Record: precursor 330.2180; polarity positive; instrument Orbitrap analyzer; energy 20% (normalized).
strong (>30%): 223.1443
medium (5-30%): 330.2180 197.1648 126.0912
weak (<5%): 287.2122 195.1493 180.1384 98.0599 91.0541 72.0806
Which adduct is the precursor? [M+H]+
Formula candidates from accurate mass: C10H29FN7O2P (+0.9 ppm), C19H27N3O2 (+1.2 ppm), C14H30F3N3S (-1.6 ppm), C16H31ClF3N (+3.1 ppm), C9H28FN9OS (-4.4 ppm); 12 CHNOPSFCl formulas within 5 ppm
Write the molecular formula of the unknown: C19H27N3O2
List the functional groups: amide; urea; benzene ring; piperidine; pyrrolidine
Predicted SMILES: C1CC(CC(=O)N2CCCC2)CCN1C(=O)NCc1ccccc1
